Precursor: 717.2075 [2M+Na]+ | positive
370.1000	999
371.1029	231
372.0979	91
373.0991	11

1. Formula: C17H18FN3O2S
2. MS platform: Bruker timsTOF Pro 2
3. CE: 20 eV
4. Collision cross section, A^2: 246.5
